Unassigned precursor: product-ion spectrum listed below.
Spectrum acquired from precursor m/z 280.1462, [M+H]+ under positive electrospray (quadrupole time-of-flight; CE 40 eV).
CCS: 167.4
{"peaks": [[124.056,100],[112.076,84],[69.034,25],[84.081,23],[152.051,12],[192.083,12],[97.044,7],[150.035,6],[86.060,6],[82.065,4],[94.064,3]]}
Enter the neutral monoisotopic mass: 279.1383. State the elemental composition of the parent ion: C14H19FN3O2+. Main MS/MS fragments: 192.083 C11H11FNO+, 152.051 C8H7FNO+, 150.035 C8H5FNO+, 124.056 C7H7FN+, 112.076 C6H10NO+, 97.044 C6H6F+, 84.081 C5H10N+, 69.034 C4H5O+. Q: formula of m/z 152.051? C8H7FNO+. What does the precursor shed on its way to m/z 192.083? C3H8N2O. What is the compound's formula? C14H18FN3O2. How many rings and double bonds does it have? 7. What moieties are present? amide, secondary amine, benzene ring, pyrrolidine, aryl fluoride. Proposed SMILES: CC1NCCC1C(=O)NC(C(N)=O)c1ccc(F)cc1.
